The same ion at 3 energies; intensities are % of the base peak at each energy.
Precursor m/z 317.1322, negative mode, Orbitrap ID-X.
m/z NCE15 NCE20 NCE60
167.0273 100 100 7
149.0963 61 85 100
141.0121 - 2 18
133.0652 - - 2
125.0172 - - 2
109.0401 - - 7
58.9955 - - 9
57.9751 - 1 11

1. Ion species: [M-H]-
2. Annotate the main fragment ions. 149.0963 C10H13O-, 141.0121 C5H5N2OS-
3. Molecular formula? C17H22N2O2S
4. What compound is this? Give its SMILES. Cc1ccc(C(C)C)c(OCCSc2nc(=O)cc(C)[nH]2)c1
